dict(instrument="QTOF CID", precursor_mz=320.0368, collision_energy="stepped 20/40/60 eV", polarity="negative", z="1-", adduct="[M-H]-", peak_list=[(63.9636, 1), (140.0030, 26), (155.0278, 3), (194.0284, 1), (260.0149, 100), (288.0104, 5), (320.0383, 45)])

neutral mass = 321.0438
formula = C12H16ClNO5S
fragments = 288.0104 C11H11ClNO4S-; 260.0149 C10H11ClNO3S-
rdbe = 5
smiles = COC(=O)C(C)(C)NS(=O)(=O)c1ccc(OC)c(Cl)c1
name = methyl 2-(3-chloro-4-methoxybenzenesulfonamido)-2-methylpropanoate
